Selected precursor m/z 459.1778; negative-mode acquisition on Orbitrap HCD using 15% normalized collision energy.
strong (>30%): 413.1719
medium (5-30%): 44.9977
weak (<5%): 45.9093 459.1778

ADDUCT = [M+HCOO]-
NEUTRAL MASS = 414.1789
FORMULA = C20H28F2N2O3S
PRECURSOR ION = C21H29F2N2O5S-
SMILES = C(=O)(NCC1CCC(F)(F)CC1)c1cc(S(=O)(=O)N2CCCCC2)ccc1C
